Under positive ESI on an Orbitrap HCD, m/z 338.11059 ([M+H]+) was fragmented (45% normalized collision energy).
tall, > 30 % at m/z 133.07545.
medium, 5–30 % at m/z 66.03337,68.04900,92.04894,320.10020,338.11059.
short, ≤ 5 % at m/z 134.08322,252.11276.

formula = C16H14F3N3O2
smiles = c1cccc(OC(F)(F)F)c1NC(=O)c1cc(C)nc(C2CC2)n1
name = 2-Cyclopropyl-6-methyl-N-[2-(trifluoromethoxy)phenyl]pyrimidine-4-carboxamide
